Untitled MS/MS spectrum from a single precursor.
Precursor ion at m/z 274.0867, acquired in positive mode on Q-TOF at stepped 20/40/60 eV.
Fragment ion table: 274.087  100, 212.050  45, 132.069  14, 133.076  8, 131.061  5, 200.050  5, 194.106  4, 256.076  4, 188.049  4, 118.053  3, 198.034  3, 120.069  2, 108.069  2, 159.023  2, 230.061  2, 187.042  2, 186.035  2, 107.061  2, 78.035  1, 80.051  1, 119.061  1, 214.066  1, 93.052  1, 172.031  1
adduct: [M+H]+
formula: C10H15N3O4S
smiles: O=S(N)(=O)c1ccc(N(C)C2COCC2O)nc1
